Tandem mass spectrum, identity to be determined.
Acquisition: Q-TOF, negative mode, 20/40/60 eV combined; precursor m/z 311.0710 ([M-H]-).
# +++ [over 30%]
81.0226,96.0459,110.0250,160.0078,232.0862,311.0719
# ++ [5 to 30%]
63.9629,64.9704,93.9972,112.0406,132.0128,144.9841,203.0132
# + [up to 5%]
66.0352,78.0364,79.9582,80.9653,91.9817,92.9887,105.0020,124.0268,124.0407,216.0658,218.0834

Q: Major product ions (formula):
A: 160.0078 C5H6NO3S-; 110.0250 C5H4NO2-; 81.0226 C4H3NO-
Q: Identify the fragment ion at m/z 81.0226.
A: C4H3NO-
Q: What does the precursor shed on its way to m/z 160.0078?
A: C8H9NO2
Q: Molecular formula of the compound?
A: C13H16N2O5S
Q: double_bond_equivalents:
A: 7
Q: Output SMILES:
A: CNS(=O)(=O)c1ccc(C(=O)NC(C)Cc2ccco2)o1
Q: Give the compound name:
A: N-[1-(furan-2-yl)propan-2-yl]-5-(methylsulfamoyl)furan-2-carboxamide
